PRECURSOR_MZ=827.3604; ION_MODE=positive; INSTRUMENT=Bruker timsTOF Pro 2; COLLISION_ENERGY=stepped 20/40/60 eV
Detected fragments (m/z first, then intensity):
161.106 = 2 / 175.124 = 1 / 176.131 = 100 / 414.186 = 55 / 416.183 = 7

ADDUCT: [2M+H]+
NEUTRAL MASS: 413.1773
FORMULA: C22H27N3O3S
PRECURSOR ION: C44H55N6O6S2+
FRAGMENTS: 176.131 C11H16N2+
SMILES: CC(=O)N1CCCc2cc(S(=O)(=O)N3c4ccccc4N(C)CCC3C)ccc21
